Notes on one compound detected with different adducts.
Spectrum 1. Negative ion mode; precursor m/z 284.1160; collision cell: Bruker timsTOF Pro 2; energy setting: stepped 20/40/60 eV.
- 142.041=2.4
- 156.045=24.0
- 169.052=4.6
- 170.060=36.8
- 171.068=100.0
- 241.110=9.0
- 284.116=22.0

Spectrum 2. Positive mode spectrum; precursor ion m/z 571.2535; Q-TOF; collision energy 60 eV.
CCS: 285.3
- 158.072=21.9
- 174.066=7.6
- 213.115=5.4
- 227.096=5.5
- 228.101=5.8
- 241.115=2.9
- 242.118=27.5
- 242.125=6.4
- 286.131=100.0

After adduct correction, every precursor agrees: 285.1233 from 284.1160 as [M-H]-; 285.1231 from 571.2535 as [2M+H]+.
Which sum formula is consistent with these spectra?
C14H15N5O2
Major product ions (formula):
from the [M-H]- precursor, 241.110 C13H13N4O-, 171.068 C9H7N4-, 169.052 C9H5N4-
Structure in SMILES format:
Cc1cc(-c2noc(C(C)(C)C(N)=O)n2)cc2nc[nH]c12
